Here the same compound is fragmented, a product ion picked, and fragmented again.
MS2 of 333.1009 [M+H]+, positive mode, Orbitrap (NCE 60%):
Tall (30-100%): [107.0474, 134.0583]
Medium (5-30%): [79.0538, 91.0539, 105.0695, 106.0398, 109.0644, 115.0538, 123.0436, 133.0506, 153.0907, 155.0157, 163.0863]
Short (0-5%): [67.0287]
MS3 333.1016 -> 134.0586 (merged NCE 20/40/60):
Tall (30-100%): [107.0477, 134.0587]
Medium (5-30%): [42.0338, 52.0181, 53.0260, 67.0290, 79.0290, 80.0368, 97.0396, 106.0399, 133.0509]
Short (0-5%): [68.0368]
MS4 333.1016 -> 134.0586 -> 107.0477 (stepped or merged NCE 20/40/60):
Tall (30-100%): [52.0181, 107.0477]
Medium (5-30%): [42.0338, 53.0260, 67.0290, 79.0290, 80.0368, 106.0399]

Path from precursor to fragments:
C15H17N4O3S+ -(C9H11O3S)-> C6H6N4+ -(CHN)-> C5H5N3+
- Empirical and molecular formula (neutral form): C15H16N4O3S
- SMILES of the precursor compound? CCOc1ccc(S(=O)(=O)Nc2cnc3ccnn3c2)cc1C
